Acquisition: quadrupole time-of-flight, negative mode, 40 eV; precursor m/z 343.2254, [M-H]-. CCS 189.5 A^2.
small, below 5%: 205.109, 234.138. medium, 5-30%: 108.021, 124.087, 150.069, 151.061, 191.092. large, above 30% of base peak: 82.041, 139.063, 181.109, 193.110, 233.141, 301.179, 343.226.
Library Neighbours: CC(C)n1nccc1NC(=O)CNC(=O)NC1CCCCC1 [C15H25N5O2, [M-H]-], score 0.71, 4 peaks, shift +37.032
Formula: C18H28N6O
Smiles: Cc1nn(C)c(C)c1C1CCCN1CC(=O)Nc1ccnn1C(C)C
